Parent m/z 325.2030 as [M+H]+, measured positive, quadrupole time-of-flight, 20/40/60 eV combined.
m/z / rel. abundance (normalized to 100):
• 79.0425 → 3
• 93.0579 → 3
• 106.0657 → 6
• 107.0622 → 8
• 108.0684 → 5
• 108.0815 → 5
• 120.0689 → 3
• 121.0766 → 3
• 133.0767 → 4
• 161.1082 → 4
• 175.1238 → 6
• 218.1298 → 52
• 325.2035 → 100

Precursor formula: C19H25N4O+
What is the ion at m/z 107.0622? C6H7N2+
Based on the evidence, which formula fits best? C19H24N4O
Calculate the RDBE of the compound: 10
functional_groups: amide; aniline nitrogen; pyridine; piperidine
Give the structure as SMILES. CCc1ccnc(C(=O)NCC2CCN(c3ccncc3)CC2)c1
